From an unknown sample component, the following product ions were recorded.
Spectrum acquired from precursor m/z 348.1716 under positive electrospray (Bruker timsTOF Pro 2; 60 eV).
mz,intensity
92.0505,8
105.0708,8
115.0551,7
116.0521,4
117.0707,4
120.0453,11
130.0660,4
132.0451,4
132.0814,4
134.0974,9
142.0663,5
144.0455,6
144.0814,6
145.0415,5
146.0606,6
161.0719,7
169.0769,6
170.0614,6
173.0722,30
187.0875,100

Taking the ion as [M+H]+, the neutral mass is 348.1716 - 1.0073 = 347.1643 Da.
Mass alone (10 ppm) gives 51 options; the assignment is C21H21N3O2, error +2.7 ppm, RDBE 13.
Product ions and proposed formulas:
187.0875 C11H11N2O+, loss of C10H11NO
173.0722 C10H9N2O+, loss of C11H13NO
170.0614 C11H8NO+, loss of C10H14N2O
161.0719 C9H9N2O+, loss of C12H13NO
146.0606 C9H8NO+, loss of C12H14N2O
134.0974 C9H12N+, loss of C12H10N2O2
115.0551 C9H7+, loss of C12H15N3O2
105.0708 C8H9+, loss of C13H13N3O2
92.0505 C6H6N+, loss of C15H16N2O2
The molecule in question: 2-[4-oxo-4-(1,2,3,4-tetrahydroisoquinolin-2-yl)butyl]-3,4-dihydroquinazolin-4-one (C21H21N3O2), SMILES O=C(CCCc1nc2ccccc2c(=O)[nH]1)N1CCc2ccccc2C1.
